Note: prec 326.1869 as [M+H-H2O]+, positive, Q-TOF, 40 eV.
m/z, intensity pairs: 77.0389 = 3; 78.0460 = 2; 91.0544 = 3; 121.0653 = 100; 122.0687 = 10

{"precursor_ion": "C19H24N3O2+", "formula": "C19H25N3O3", "rdbe": "9", "groups": "urea; benzene ring; morpholine", "smiles": "Cc1noc(C)c1C(C)NC(=O)N1CCOC(Cc2ccccc2)C1"}
